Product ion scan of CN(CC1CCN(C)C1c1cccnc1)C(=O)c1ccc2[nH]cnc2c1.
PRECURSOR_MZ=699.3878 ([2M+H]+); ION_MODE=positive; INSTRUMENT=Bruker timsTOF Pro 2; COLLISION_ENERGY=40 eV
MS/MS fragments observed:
strong (above 30% of base peak): 350.199 | medium (5-30%): 145.042 | weak (below 5%): 175.122 307.158
Collision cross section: 254.9
